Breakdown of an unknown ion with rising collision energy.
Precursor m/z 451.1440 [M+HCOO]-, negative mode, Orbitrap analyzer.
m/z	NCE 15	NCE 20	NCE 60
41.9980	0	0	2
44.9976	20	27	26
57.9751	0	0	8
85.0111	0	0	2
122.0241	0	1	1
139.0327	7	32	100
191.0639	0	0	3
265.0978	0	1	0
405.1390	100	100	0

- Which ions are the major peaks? 405.1390 C22H21N4O2S-
- MolecularFormula: C22H22N4O2S
- Can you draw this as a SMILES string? Cc1cc(C)nc(SCc2ccc(C(=O)NCCc3c[nH]c4ccccc34)o2)n1
